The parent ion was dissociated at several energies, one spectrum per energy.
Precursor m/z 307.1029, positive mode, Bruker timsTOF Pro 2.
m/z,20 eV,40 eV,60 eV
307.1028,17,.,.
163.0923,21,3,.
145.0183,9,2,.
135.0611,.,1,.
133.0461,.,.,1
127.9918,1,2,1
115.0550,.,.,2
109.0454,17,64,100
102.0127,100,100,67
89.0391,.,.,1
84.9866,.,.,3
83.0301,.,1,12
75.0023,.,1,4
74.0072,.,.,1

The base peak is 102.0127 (C2H4N3S+) when the collision energy is low and 109.0454 (C7H6F+) when it is high.
Ion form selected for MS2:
[M+H]+
Which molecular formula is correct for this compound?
C14H15FN4OS
What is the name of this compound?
1-[cyclobutyl(4-fluorophenyl)methyl]-3-(1,3,4-thiadiazol-2-yl)urea
Inferred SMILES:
O=C(Nc1nncs1)NC(c1ccc(F)cc1)C1CCC1
